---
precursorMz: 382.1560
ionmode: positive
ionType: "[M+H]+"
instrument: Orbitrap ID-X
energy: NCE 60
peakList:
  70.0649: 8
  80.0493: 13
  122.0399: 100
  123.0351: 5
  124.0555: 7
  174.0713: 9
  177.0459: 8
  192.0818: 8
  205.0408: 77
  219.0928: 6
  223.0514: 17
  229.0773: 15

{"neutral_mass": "381.1489", "precursor_ion": "C21H21FN3O3+", "fragments": "229.0773 C13H10FN2O+; 219.0928 C12H12FN2O+; 205.0408 C10H6FN2O2+; 177.0459 C9H6FN2O+", "formula": "C21H20FN3O3", "rdbe": "13", "groups": "amide; ketone; benzene ring; pyrazole; aryl fluoride", "name": "N-(3-acetylphenyl)-1-(4-fluorophenyl)-4-propoxy-1H-pyrazole-3-carboxamide", "smiles": "CCCOc1cn(-c2ccc(F)cc2)nc1C(=O)Nc1cccc(C(C)=O)c1"}
